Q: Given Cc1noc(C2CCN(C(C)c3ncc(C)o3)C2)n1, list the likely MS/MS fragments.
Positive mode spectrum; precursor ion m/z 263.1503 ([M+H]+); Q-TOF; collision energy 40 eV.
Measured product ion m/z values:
83.061 6
94.066 12
96.081 100
110.061 16
122.060 6
124.076 32
139.087 5
180.113 61
